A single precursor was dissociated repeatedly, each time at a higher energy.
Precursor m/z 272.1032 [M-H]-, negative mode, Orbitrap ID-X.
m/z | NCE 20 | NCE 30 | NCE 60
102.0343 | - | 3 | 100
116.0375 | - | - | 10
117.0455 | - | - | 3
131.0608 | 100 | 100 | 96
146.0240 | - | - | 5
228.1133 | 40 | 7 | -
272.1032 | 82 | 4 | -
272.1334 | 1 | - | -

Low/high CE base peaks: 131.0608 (C8H7N2-) / 102.0343 (C7H4N-).
Identify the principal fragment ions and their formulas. 228.1133 C13H14N3O-; 131.0608 C8H7N2-; 102.0343 C7H4N-. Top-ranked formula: C14H15N3O3. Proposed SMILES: Cn1nc(C(=O)N2CCC(C(=O)O)C2)c2ccccc21.
